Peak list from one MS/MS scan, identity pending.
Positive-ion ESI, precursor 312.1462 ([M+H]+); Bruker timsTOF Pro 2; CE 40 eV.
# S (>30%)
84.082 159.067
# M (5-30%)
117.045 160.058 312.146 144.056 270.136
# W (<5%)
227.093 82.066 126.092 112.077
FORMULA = C16H17N5O2
SMILES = CC(=O)N1CCC(C)(c2nc(-c3nccc4[nH]ccc34)no2)C1
